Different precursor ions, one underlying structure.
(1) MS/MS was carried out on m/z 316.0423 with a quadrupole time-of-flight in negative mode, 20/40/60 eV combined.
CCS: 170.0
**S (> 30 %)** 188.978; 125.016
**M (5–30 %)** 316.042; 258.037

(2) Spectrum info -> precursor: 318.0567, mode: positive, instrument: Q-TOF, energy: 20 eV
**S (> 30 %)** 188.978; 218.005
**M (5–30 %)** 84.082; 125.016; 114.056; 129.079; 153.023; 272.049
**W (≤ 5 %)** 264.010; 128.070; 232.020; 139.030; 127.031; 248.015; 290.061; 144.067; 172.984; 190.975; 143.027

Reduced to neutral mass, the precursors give 317.0496 from 316.0423 as [M-H]-; 317.0494 from 318.0567 as [M+H]+.
- Anyone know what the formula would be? C13H16ClNO4S
- Formula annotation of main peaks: from the [M+H]+ precursor, 218.005 C8H9ClNO2S+; 188.978 C7H6ClO2S+; 125.016 C7H6Cl+; 114.056 C5H8NO2+; 84.082 C5H10N+
- Proposed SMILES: O=S(=O)(c1ccc(Cl)cc1C)N(CC(=O)O)CC1CC1
